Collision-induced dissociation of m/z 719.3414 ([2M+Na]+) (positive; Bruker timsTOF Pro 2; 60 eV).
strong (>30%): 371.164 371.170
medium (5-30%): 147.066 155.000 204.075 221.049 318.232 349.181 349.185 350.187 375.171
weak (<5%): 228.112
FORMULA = C15H23F3N4O2
FRAGMENTS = 204.075 C8H11N3NaO2+
RDBE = 5
SMILES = CCCC(OC)C(=O)N(C)Cc1nnc2n1CC(C(F)(F)F)CC2
